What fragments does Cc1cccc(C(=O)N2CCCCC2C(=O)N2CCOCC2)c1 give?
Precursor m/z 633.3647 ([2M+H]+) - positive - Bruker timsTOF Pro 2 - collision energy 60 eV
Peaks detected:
119.050/707 C8H7O+,
202.123/1000 C13H16NO+,
203.119/229 C12H15N2O+,
230.109/184
CCS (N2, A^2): 249.5
